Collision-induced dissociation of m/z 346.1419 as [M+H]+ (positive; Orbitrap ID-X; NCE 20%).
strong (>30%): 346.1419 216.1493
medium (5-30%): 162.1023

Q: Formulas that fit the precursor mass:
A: C15H24FN3OS2 (+0.4 ppm), C17H20ClN5O (-2.9 ppm), C10H19F4N7S (-3.6 ppm), C18H23N3S2 (+3.7 ppm), C10H19N9O3S (+4.3 ppm); 36 CHNOPSFCl formulas within 5 ppm
Q: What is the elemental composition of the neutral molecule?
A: C17H20ClN5O
Q: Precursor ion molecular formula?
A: C17H21ClN5O+
Q: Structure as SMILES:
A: Clc1cnc(OC2CCN(c3ncnc4c3CCCC4)CC2)nc1
